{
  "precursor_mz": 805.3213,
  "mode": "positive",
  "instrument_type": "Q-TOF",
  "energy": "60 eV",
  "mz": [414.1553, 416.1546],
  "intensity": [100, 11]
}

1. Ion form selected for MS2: [2M+Na]+
2. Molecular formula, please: C20H26ClN3O3
3. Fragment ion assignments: 414.1553 C20H26ClN3NaO3+
